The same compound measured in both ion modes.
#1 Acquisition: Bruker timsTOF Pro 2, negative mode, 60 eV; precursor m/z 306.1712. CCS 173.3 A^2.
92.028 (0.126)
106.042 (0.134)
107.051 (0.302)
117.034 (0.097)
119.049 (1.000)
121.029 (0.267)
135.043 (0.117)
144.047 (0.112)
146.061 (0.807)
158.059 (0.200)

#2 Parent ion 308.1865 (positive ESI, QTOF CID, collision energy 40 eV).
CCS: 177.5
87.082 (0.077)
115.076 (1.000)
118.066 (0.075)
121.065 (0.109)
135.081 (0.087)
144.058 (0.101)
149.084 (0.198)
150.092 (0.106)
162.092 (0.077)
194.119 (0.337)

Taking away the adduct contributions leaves 307.1785 from 306.1712 as [M-H]-, 307.1792 from 308.1865 as [M+H]+.
{"formula": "C17H25NO4", "fragments": "from the [M+H]+ precursor, 194.119 C11H16NO2+, 150.092 C9H12NO+, 149.084 C9H11NO+, 121.065 C8H9O+, 115.076 C6H11O2+", "smiles": "COc1cccc(C2CN(CCC(C)(C)C(=O)O)CCO2)c1"}
